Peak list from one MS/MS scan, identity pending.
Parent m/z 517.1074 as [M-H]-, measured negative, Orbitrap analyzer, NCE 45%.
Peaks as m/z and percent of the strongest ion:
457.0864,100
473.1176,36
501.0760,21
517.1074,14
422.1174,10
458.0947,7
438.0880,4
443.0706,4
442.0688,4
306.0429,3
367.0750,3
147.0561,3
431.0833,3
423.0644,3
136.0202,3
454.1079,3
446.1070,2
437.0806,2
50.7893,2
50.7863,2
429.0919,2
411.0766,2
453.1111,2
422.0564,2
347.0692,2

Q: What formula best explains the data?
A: C27H20ClFN4O4
Q: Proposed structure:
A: COc1cc(Nc2ncc3c(n2)-c2ccc(Cl)cc2C(c2c(F)cccc2OC)=NC3)ccc1C(=O)O
Q: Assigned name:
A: Alisertib
